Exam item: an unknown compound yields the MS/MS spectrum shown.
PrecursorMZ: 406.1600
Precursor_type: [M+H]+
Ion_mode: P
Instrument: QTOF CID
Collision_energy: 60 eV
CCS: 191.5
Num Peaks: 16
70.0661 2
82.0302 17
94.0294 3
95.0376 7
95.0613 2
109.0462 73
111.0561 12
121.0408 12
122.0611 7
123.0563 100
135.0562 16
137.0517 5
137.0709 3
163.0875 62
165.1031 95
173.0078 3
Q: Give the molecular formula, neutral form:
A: C20H24FN3O3S
Q: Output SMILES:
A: Cc1ccc(S(=O)(=O)N2CCC(Oc3cccnc3N3CCCC3)C2)cc1F
